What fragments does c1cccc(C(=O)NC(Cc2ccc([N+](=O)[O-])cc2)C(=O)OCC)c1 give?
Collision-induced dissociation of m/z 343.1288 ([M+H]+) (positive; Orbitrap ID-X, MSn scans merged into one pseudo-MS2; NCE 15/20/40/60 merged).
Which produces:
abundant, > 30 %	51.023 77.039 95.049 105.033 164.093 265.121
less abundant, 5–30 %	82.029 245.115
